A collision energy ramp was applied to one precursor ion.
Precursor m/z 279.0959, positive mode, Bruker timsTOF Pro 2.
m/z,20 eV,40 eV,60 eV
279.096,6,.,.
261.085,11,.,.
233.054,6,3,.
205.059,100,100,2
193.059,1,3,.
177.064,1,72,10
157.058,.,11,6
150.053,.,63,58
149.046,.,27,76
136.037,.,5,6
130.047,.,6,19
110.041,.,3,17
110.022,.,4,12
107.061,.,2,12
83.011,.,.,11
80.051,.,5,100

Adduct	[M+H]+
Fragments	261.085 C11H12F3N2O2+; 205.059 C8H8F3N2O+; 177.064 C7H8F3N2+; 150.053 C6H7F3N+; 149.046 C6H6F3N+; 83.011 C2H2F3+
Formula	C11H13F3N2O3
Name	2-ethoxy-N-[2-oxo-1-(2,2,2-trifluoroethyl)-1,2-dihydropyridin-3-yl]acetamide
Smiles	CCOCC(=O)Nc1cccn(CC(F)(F)F)c1=O
